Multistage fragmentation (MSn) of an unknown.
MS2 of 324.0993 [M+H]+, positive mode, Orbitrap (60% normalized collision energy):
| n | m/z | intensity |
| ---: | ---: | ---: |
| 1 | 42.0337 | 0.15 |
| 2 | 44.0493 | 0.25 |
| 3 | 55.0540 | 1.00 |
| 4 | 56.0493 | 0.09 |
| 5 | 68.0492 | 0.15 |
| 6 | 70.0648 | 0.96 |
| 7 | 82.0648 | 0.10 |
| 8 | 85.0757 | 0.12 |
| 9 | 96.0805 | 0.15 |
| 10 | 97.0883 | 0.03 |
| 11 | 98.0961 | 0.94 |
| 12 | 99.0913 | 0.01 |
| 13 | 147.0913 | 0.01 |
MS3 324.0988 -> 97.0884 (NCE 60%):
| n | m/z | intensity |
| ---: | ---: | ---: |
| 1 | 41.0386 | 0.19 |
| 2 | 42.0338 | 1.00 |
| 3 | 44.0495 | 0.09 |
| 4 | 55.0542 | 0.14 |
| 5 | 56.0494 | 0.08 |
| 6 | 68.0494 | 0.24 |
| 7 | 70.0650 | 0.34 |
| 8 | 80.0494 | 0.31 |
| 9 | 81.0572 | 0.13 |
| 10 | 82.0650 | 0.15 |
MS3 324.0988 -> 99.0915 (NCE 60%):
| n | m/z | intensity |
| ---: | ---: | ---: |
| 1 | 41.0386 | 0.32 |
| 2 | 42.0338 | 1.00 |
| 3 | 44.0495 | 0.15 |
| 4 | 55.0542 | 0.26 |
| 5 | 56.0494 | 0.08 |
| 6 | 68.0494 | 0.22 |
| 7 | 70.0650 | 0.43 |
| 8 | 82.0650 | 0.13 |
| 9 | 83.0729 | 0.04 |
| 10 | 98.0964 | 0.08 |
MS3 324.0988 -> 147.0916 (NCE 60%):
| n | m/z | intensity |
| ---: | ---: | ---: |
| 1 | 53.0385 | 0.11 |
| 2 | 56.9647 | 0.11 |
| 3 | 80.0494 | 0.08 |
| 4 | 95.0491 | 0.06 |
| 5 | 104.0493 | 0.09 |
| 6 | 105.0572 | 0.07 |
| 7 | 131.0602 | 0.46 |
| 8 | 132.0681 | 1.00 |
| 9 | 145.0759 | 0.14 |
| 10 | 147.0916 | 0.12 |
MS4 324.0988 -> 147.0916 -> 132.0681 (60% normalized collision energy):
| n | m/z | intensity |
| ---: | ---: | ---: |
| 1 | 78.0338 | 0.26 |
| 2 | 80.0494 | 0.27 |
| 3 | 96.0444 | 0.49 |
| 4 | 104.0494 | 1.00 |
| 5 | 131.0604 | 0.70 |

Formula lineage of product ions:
C12H17F3N3O2S+ -(C6H6F3N2O2S)-> C6H11N+
C12H17F3N3O2S+ -(C7H6F3NO2S)-> C5H11N2+
{"formula": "C12H16F3N3O2S", "smiles": "CN1CCC(NS(=O)(=O)c2cccnc2C(F)(F)F)CC1"}
